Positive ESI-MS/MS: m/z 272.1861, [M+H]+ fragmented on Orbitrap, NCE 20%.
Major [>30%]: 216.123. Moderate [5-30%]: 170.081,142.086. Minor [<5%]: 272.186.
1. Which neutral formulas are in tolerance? C14H25NO4 (+1.7 ppm), C15H21N5 (-3.2 ppm)
2. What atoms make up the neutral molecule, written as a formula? C14H25NO4
3. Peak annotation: 216.123 C10H18NO4+, 170.081 C8H12NO3+, 142.086 C7H12NO2+
4. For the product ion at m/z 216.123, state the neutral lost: C4H8
5. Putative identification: Ethyl 1-(2-butan-2-yloxyacetyl)piperidine-4-carboxylate
6. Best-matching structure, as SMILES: C(=O)(OCC)C1CCN(C(=O)COC(C)CC)CC1
